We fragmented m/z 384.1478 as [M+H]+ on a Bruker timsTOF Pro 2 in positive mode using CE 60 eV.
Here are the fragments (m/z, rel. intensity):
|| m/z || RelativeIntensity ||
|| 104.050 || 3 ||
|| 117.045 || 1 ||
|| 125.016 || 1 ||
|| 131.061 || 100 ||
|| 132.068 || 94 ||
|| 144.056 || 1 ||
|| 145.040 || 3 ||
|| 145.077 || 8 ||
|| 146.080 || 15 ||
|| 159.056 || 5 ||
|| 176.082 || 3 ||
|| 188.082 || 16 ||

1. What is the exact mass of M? 383.1401
2. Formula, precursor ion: C21H23ClN3O2+
3. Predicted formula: C21H22ClN3O2
4. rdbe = 12
5. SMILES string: Cn1cnc2cccc(C(=O)NCC3(c4ccc(Cl)cc4)CCOCC3)c21
